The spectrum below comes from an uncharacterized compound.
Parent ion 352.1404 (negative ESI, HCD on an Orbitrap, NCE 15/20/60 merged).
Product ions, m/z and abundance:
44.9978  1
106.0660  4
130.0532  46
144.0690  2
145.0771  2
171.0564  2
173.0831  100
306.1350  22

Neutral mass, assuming [M+HCOO]-: 352.1404 - 44.9982 = 307.1422 Da.
Against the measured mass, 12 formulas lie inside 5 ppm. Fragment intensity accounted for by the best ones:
C12H17F4N5 +0.6 ppm, 43%
C17H17N5O -3.6 ppm, 100%
C10H22N5O4P +4.1 ppm, 30%
C9H19ClFN9 -4.6 ppm, 43%
C11H21F4NO4 +5.0 ppm, 56%
In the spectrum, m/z 130.0532 is attributed to C8H6N2- from C17H17N5O, which C11H21F4NO4 cannot reproduce.
Formula C17H17N5O matches the most product ion signal (-3.6 ppm, 12 rings plus double bonds).
Fragment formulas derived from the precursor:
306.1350 C17H16N5O-, loss of formic acid from the adduct (CH2O2)
173.0831 C9H9N4-, loss of C9H9NO3
130.0532 C8H6N2-, loss of C10H12N3O3
106.0660 C7H8N-, loss of C11H10N4O3
Each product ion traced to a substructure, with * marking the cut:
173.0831 *Nc1ccc(-n2cc(C)nn2)cc1
106.0660 *Nc1ccccc1C
The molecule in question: DDX3-IN-1 (C17H17N5O), SMILES Cc1cn(-c2ccc(NC(=O)Nc3ccccc3C)cc2)nn1.
